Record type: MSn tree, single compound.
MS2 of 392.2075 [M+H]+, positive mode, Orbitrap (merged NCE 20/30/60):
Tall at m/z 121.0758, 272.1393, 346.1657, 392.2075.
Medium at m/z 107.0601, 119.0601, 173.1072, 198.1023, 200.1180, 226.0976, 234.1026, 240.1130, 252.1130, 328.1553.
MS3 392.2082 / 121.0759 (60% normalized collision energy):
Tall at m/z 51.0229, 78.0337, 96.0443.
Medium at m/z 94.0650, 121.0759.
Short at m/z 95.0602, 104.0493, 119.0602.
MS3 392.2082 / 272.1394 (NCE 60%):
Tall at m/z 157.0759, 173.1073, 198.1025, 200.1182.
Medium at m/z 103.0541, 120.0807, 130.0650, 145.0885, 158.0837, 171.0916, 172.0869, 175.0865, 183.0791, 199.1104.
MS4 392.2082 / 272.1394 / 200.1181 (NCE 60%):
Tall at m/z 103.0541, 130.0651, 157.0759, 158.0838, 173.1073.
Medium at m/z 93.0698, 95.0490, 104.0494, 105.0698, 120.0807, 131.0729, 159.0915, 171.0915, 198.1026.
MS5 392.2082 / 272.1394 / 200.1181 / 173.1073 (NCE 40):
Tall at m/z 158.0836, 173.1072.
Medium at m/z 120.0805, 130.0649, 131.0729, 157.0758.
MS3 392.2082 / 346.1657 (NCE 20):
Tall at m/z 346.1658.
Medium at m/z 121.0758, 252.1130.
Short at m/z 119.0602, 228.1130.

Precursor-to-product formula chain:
C22H26N5O2+, minus C15H17N3O2 gives C7H9N2+
C22H26N5O2+, minus C7H8N2 gives C15H18N3O2+, minus C3H4O2 gives C12H14N3+, minus CHN gives C11H13N2+
C22H26N5O2+, minus C2H6O gives C20H20N5O+
FORMULA: C22H25N5O2
NAME: ETHYL 6,7-DIMETHYL-3-[4-(PYRIDIN-2-YL)PIPERAZIN-1-YL]QUINOXALINE-2-CARBOXYLATE
SMILES: CCOC(=O)c1nc2cc(C)c(C)cc2nc1N1CCN(c2ccccn2)CC1
